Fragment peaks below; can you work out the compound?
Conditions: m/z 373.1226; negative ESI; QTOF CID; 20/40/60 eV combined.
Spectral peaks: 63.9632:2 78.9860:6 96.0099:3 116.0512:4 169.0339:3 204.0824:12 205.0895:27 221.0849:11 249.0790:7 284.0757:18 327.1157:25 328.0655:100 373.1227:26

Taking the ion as [M-H]-, the neutral mass is 373.1226 + 1.0073 = 374.1299 Da.
Formula: C19H22N2O4S, -0.4 ppm, RDBE 10 (one of 111 candidates at 10 ppm).
Product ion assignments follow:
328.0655 C17H14NO4S-, loss of dimethylamine or ethylamine (C2H7N)
327.1157 C18H19N2O2S-, loss of CH2O2
284.0757 C16H14NO2S-, loss of C3H7NO2
249.0790 C16H11NO2-, loss of C3H10NO2S
204.0824 C15H10N-, loss of C4H11NO4S
116.0512 C8H6N-, loss of C11H15NO4S
78.9860 CH3O2S-, loss of C18H18N2O2
Substructure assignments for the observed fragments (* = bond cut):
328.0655 *C(=O)C(NC(=O)c1ccc(C)c(S(C)(=O)=O)c1)c1ccccc1
249.0790 *C(=O)C(NC(=O)c1ccc(C)c(*)c1)c1ccccc1
78.9860 *S(C)(=O)=O
The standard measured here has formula C19H22N2O4S and structure Cc1ccc(C(=O)NC(C(=O)N(C)C)c2ccccc2)cc1S(C)(=O)=O.
